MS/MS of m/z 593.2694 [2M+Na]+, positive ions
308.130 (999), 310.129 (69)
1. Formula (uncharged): C14H23NO3S
2. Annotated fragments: 308.130 C14H23NNaO3S+
3. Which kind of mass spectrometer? Bruker timsTOF Pro 2
4. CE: 40 eV
5. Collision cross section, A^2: 227.3
